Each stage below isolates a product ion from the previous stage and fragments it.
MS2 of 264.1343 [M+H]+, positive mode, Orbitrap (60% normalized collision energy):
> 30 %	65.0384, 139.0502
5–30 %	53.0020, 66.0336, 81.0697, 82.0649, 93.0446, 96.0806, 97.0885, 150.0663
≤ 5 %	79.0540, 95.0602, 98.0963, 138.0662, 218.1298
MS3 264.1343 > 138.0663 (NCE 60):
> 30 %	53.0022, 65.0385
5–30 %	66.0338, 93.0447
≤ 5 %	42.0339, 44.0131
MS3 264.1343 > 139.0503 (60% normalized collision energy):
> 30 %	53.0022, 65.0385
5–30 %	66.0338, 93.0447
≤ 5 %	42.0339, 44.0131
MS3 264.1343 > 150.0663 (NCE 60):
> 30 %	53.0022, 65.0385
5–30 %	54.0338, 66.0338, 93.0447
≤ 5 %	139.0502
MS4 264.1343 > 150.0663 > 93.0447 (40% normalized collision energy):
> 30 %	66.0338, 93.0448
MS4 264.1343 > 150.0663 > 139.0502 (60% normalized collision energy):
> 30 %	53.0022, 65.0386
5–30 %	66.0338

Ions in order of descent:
C13H18N3O3+ -(C7H10O2)-> C6H8N3O+
C13H18N3O3+ -(C6H10O2)-> C7H8N3O+ -(C2H3NO)-> C5H5N2+
Formula: C13H17N3O3
Smiles: c1(C)ccc(C(=O)N2CCCC(C)(C(=O)O)C2)nn1
